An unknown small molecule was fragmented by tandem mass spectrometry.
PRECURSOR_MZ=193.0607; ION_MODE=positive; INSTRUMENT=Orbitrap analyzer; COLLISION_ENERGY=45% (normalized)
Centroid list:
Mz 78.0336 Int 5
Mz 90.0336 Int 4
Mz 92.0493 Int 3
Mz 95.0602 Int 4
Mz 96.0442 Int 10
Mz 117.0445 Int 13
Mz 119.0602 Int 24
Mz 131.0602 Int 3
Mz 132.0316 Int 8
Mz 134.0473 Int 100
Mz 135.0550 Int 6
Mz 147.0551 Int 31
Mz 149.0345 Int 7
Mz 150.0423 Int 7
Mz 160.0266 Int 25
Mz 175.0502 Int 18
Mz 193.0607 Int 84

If [M+H]+ is correct, the neutral compound is 193.0607 - 1.0073 = 192.0534 Da.
Q: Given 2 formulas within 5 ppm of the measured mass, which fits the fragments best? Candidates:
C9H8N2O3 -0.4 ppm, 100%
C7H10F2N2S +0.8 ppm, 4%
The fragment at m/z 134.0473 argues against C7H10F2N2S, since only C9H8N2O3 gives a fit, namely C7H6N2O+.
Fragment-based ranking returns C9H8N2O3; error = -0.4 ppm, RDBE = 7.
Fragment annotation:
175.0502 C9H7N2O2+, loss of water (H2O)
160.0266 C8H4N2O2+, loss of CH5O
147.0551 C8H7N2O+, loss of formic acid (or H2O + CO) (CH2O2)
134.0473 C7H6N2O+, loss of C2H3O2
119.0602 C7H7N2+, loss of C2H2O3
Assign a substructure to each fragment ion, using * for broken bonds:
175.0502 *C(=O)c1c(OC)ccn2ccnc12
160.0266 *c1ccn2ccnc2c1C(=O)O
147.0551 *c1c(OC)ccn2ccnc12
134.0473 *Oc1ccn2ccnc2c1*
Identity: 7-METHOXYIMIDAZO[1,2-A]PYRIDINE-8-CARBOXYLIC ACID, C9H8N2O3, structure COc1ccn2ccnc2c1C(=O)O.
